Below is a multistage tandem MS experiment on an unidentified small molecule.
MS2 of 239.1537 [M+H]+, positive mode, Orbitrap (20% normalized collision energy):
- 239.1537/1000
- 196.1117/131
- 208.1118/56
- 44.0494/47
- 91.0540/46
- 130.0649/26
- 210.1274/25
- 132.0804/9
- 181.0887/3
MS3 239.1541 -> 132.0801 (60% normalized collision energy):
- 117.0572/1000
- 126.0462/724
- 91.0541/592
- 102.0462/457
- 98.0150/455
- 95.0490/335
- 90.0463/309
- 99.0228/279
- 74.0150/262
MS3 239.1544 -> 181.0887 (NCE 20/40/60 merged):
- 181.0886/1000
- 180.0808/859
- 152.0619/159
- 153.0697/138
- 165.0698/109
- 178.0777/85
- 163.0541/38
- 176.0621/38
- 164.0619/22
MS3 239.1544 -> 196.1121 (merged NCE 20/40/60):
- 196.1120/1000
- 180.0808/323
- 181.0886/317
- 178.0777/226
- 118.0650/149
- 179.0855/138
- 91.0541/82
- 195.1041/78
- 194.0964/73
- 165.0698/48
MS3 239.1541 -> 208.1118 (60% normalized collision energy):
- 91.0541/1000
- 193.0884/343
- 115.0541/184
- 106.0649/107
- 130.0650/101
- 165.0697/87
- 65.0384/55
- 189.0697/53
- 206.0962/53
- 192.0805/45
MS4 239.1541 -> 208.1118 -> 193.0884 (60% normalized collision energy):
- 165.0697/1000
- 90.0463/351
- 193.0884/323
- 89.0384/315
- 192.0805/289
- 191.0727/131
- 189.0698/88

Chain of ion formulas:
C16H19N2+ -(C7H9N)-> C9H10N+
C16H19N2+ -(C3H8N)-> C13H11N+
C16H19N2+ -(C2H5N)-> C14H14N+
C16H19N2+ -(CH5N)-> C15H14N+ -(CH3)-> C14H11N+
FORMULA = C16H18N2
SMILES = CN1Cc2c(N)cccc2C(c2ccccc2)C1
NAME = Nomifensine
